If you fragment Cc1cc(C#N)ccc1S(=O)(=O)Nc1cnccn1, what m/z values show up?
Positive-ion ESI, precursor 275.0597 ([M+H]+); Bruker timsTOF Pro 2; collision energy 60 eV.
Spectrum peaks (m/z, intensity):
> 30 %: 68.0370
5–30 %: 67.0292	69.0446	89.0378 [C7H5+]	91.0538 [C7H7+]	95.0478	116.0485 [C8H6N+]
≤ 5 %: 94.0392 [C4H4N3+]
